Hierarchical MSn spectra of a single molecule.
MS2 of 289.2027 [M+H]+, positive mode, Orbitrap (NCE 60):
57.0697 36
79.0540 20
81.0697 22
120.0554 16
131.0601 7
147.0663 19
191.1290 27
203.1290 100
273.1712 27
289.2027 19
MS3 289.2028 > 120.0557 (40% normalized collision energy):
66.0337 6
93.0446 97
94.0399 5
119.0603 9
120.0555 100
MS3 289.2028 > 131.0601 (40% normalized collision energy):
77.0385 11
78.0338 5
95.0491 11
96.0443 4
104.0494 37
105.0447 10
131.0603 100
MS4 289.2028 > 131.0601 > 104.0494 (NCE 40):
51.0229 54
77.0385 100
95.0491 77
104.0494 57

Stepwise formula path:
C16H25N4O+ -(C10H19NO)-> C6H6N3+
Give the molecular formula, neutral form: C16H24N4O. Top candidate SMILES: N1(c2nccn3nc(C(C)(C)C)cc23)CCC(CO)CC1. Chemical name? (1-{2-tert-butylpyrazolo[1,5-a]pyrazin-4-yl}piperidin-4-yl)methanol.
